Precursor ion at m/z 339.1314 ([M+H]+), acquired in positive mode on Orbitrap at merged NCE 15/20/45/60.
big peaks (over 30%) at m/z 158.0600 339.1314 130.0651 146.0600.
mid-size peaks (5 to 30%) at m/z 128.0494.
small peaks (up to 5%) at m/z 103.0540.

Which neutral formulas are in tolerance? C17H17F3N2O2 (-0.3 ppm), C10H17F3N8S (-2.3 ppm), C19H21ClF2O (-2.3 ppm); 34 CHNOPSFCl formulas within 5 ppm. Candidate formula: C17H17F3N2O2. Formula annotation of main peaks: 158.0600 C10H8NO+, 130.0651 C9H8N+, 128.0494 C9H6N+. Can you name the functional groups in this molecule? amide, alcohol, benzene ring, pyridine, trifluoromethyl. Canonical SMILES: O=C(c1cnc2ccccc2c1)N1CCCC(O)(C(F)(F)F)CC1.
